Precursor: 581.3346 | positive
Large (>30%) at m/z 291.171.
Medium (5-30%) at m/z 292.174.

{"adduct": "[2M+H]+", "formula": "C16H22N2O3", "fragments": "291.171 C16H23N2O3+", "instrument": "Bruker timsTOF Pro 2", "collision_energy": "20 eV", "ccs": "242.6"}
